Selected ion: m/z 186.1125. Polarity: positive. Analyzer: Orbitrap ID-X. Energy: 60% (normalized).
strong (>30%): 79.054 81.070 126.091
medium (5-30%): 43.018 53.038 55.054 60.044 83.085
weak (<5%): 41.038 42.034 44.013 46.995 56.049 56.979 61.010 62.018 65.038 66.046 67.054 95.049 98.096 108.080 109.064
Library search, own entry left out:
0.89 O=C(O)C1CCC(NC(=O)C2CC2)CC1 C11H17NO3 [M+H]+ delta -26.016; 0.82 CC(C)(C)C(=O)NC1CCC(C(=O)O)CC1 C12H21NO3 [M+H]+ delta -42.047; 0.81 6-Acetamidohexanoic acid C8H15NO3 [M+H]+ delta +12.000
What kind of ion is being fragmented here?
[M+H]+
State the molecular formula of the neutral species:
C9H15NO3
Write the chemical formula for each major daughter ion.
126.091 C7H12NO+; 83.085 C6H11+; 81.070 C6H9+; 79.054 C6H7+; 60.044 C2H6NO+; 55.054 C4H7+; 53.038 C4H5+; 43.018 C2H3O+
Proposed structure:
C1CC(NC(C)=O)CCC1C(=O)O
